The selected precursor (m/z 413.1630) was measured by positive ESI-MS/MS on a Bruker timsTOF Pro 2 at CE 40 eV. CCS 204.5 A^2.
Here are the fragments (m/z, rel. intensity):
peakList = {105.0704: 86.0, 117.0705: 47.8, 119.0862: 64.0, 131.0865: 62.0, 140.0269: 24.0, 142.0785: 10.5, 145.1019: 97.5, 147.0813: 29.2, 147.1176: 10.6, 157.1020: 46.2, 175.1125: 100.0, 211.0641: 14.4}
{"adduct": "[M+H]+", "formula": "C23H25ClN2O3", "name": "N-[1-(3-chlorophenyl)-2-oxopyrrolidin-3-yl]-4-(4-methylphenyl)oxane-4-carboxamide", "smiles": "Cc1ccc(C2(C(=O)NC3CCN(c4cccc(Cl)c4)C3=O)CCOCC2)cc1"}
